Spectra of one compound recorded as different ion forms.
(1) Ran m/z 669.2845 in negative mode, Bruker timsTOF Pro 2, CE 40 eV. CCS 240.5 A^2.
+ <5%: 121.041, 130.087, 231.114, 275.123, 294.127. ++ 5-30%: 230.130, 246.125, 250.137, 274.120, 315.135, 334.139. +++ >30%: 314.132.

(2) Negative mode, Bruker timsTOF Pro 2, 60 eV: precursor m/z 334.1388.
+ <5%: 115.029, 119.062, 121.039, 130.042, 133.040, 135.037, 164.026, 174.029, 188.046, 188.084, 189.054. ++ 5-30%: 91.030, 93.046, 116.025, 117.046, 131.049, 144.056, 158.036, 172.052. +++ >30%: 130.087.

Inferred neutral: 335.1459 from 669.2845 as [2M-H]-; 335.1461 from 334.1388 as [M-H]-
1. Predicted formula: C14H20F3N3O3
2. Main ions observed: from the [2M-H]- precursor, 334.139 C14H19F3N3O3-; 314.132 C14H18F2N3O3-; 274.120 C14H16N3O3-; 250.137 C13H17FN3O-; 246.125 C13H16N3O2-
3. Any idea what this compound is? (2S)-4-methyl-2-[4,4,4-trifluoro-3-(1-methyl-1H-imidazol-2-yl)butanamido]pentanoic acid
4. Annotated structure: O=C(CC(c1nccn1C)C(F)(F)F)NC(CC(C)C)C(=O)O
